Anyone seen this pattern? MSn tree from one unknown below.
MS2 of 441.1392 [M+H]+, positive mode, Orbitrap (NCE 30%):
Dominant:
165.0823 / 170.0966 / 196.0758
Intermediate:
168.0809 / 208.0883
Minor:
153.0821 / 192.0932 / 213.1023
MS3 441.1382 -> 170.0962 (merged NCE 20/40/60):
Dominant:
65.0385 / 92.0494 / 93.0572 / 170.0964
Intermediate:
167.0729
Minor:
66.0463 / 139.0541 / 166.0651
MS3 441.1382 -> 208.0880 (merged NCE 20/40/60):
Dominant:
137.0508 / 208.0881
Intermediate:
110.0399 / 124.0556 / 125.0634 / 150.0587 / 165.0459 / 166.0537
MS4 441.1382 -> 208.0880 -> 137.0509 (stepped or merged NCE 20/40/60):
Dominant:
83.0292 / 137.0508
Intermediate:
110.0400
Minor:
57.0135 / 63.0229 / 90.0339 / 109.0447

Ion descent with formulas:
C22H22FN4O3S+ -(C10H10FN3O3S)-> C12H12N+
C22H22FN4O3S+ -(C12H11NO2S)-> C10H11FN3O+ -(C3H5NO)-> C7H6FN2+
1. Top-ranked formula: C22H21FN4O3S
2. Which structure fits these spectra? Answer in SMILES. CN1c2ccc(F)cc2N(CCNC(=O)N(c2ccccc2)c2ccccc2)S1(=O)=O
